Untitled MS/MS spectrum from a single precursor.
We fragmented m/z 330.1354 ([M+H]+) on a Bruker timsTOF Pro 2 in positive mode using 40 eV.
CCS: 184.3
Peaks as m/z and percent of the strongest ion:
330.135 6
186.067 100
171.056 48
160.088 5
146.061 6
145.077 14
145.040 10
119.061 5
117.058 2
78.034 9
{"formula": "C19H15N5O", "smiles": "Cc1c(C(=O)Nc2cnc3ccccc3c2)cnn1-c1ccccn1"}
